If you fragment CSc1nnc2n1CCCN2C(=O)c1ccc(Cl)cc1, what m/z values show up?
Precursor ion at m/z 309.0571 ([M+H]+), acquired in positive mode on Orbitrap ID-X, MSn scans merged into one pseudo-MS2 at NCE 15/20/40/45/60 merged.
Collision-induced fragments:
mz = [74.0150,75.0229,110.9995,129.0099,138.9942,139.0054,309.0571];
RelativeIntensity = [2.1,17.3,2.8,8.2,90.1,16.5,100.0];
